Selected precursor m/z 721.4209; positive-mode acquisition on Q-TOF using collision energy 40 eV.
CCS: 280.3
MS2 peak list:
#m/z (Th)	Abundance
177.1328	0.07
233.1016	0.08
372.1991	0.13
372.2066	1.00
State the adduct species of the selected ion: [2M+Na]+
Candidate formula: C19H28FN3O2
